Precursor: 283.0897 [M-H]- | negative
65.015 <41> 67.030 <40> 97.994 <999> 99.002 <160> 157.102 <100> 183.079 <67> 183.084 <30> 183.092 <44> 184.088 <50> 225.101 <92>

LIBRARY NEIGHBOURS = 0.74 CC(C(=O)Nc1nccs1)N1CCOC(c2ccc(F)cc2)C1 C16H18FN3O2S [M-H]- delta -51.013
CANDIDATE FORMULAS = C13H14F2N2O3 (-1.0 ppm), C16H13FN2O2 (+3.1 ppm), C16H16N2OS (-4.8 ppm), C13H17ClF4 (+5.2 ppm), C8H17FN4O4S (+5.4 ppm); 30 CHNOPSFCl formulas within 10 ppm
FORMULA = C16H16N2OS
FRAGMENTS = 157.102 C12H13-; 99.002 C3H3N2S-; 97.994 C3H2N2S-
GROUPS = amide, benzene ring, thiazole
SMILES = O=C(Nc1nccs1)C1CC12CCCc1ccccc12
INSTRUMENT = Bruker timsTOF Pro 2
COLLISION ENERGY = 60 eV
CCS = 168.9
